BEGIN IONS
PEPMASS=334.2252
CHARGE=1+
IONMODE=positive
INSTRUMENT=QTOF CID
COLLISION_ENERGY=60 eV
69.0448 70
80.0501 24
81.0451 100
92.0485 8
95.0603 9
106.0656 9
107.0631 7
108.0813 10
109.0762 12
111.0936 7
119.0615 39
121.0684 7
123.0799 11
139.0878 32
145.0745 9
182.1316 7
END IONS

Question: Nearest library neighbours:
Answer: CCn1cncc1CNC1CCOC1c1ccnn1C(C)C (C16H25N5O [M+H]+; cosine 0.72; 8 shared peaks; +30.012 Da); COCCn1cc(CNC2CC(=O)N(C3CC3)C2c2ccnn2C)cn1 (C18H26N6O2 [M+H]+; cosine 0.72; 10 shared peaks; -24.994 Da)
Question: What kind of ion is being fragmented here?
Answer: [M+H]+
Question: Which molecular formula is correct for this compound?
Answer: C17H27N5O2
Question: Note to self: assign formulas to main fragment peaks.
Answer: 139.0878 C7H11N2O+; 119.0615 C7H7N2+; 109.0762 C6H9N2+; 108.0813 C7H10N+; 95.0603 C5H7N2+; 81.0451 C4H5N2+; 80.0501 C5H6N+; 69.0448 C3H5N2+
Question: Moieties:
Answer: methoxy, secondary amine, imidazole, pyrazole
Question: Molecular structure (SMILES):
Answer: CC(C)n1cncc1CNC1CCOC1c1cnn(CCOC)c1
